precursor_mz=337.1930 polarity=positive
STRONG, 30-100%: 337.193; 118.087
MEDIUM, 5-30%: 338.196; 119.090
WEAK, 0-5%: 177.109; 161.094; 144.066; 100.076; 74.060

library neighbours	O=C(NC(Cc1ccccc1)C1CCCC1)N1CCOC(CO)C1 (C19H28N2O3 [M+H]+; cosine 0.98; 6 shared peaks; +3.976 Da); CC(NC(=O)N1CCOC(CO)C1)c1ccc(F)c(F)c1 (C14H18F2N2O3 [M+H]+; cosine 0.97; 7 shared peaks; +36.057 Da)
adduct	[M+H]+
candidate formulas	C18H25FN2O3 (+2.4 ppm), C14H24N8S (+3.7 ppm), C13H28N4O4S (+7.7 ppm), C16H25ClN6 (+8.3 ppm), C15H26F6O (-9.1 ppm); 33 CHNOPSFCl formulas within 10 ppm
formula	C18H25FN2O3
rdbe	7
groups	alcohol; urea; benzene ring; morpholine; aryl fluoride
smiles	O=C(NCC1(c2ccc(F)cc2)CCCC1)N1CCOC(CO)C1
name	N-{[1-(4-fluorophenyl)cyclopentyl]methyl}-2-(hydroxymethyl)morpholine-4-carboxamide
instrument	Bruker timsTOF Pro 2
collision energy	20 eV
ccs	173.3
